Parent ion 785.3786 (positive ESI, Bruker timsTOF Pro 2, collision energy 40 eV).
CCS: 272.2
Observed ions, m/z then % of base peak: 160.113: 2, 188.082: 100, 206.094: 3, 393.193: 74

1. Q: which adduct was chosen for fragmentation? [2M+H]+
2. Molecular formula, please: C22H24N4O3
3. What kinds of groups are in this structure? carboxylic acid, amide, benzene ring, piperidine, pyrazole, pyrimidine
4. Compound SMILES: Cc1cc(C)n2nc(C)c(C(=O)N3CCC(C(=O)O)(c4ccccc4)CC3)c2n1
